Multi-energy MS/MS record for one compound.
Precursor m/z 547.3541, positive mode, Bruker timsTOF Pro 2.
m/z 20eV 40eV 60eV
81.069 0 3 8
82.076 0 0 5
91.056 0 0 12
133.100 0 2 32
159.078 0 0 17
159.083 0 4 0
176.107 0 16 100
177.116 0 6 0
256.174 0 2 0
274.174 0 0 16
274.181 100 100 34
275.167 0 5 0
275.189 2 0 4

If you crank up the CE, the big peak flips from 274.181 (C17H24NO2+) to 176.107 (C11H14NO+).
- Selected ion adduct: [2M+H]+
- Empirical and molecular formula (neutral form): C17H23NO2
- Chemical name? N-(4-hydroxycyclohexyl)-5,6,7,8-tetrahydronaphthalene-2-carboxamide
- Best-matching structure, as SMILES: O=C(NC1CCC(O)CC1)c1ccc2c(c1)CCCC2
